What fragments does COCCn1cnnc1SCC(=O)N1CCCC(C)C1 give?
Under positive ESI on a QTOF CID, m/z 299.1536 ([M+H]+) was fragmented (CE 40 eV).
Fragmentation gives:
- big peaks: 200.0497 [C7H10N3O2S+], 172.0546 [C6H10N3OS+], 98.0972 [C6H12N+]
- mid-size peaks: 144.0846 [C7H14NS+], 118.0327 [C4H8NOS+], 112.1124 [C7H14N+], 172.0796 [C8H14NOS+], 142.0073 [C4H4N3OS+], 100.1128 [C6H14N+], 114.0124 [C3H4N3S+]
- small peaks: 142.0443 [C5H8N3S+], 128.0822 [C5H10N3O+], 86.0063 [C3H4NS+]
